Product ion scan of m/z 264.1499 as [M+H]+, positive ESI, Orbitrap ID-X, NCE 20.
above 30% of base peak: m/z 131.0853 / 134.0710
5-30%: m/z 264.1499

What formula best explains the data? C17H17N3. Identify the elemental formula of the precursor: C17H18N3+. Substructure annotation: benzene ring, imidazole. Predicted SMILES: C1(Nc2nc3ccccc3[nH]2)CCCc2ccccc21.
